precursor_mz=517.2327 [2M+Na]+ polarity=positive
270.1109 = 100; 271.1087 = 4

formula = C14H17NO3
fragments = 270.1109 C14H17NNaO3+
instrument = Bruker timsTOF Pro 2
collision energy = 40 eV
ccs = 224.3
